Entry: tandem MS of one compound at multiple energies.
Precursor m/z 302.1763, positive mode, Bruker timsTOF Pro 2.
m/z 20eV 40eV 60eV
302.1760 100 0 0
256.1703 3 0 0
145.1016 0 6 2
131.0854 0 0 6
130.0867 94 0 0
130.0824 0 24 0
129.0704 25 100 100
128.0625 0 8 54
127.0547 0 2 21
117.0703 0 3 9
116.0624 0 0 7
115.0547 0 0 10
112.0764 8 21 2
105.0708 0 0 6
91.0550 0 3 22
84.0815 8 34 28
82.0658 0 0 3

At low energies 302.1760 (C18H24NO3+) dominates the spectrum; 129.0704 (C10H9+) does so at high energies.
Q: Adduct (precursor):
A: [M+H]+
Q: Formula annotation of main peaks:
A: 130.0867 C6H12NO2+; 129.0704 C10H9+; 128.0625 C10H8+; 127.0547 C10H7+; 115.0547 C9H7+; 112.0764 C6H10NO+; 91.0550 C7H7+; 84.0815 C5H10N+
Q: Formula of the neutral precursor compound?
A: C18H23NO3
Q: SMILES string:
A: CC1(C(=O)O)CCN(C(=O)CC2CCc3ccccc3C2)C1
Q: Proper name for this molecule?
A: 3-methyl-1-[2-(1,2,3,4-tetrahydronaphthalen-2-yl)acetyl]pyrrolidine-3-carboxylic acid
